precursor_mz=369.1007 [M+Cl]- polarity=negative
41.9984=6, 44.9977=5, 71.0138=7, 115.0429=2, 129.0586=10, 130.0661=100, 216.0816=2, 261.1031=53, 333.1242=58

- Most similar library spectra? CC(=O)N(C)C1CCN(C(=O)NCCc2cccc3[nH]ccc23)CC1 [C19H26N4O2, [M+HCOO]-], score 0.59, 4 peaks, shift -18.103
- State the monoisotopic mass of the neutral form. 334.1317
- From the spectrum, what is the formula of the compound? C20H18N2O3
- Any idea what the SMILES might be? C1(c2c(C)[nH]c3ccccc23)c2ccccc2C(=O)N1CCC(=O)O
- Instrument: Orbitrap ID-X, MSn scans merged into one pseudo-MS2
- Energy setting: merged NCE 15/20/40/60
